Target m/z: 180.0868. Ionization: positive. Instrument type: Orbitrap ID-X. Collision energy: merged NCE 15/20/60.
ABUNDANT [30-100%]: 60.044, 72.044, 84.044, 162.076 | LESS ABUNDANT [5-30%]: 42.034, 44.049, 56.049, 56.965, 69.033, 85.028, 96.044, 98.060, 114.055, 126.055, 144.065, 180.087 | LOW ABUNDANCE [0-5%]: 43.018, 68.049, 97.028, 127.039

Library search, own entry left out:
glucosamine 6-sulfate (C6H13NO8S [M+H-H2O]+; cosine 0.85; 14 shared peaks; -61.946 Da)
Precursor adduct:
[M+H]+
Formula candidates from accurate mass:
C6H13NO5 (+0.8 ppm), C7H17NS2 (-4.0 ppm)
Give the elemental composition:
C6H13NO5
Major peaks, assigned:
162.076 C6H12NO4+; 144.065 C6H10NO3+; 126.055 C6H8NO2+; 85.028 C4H5O2+; 84.044 C4H6NO+; 72.044 C3H6NO+; 60.044 C2H6NO+; 44.049 C2H6N+
What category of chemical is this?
Organic oxygen compounds > Organooxygen compounds > Carbohydrates and carbohydrate conjugates
Biosynthetic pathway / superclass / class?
Carbohydrates; Aminosugars and aminoglycosides
What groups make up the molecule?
aldehyde; alcohol; primary amine
Putative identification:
(2R,3R,4S,5R)-2-amino-3,4,5,6-tetrahydroxyhexanal
Any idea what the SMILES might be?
NC(C=O)C(O)C(O)C(O)CO
Organism(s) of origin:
Escherichia coli
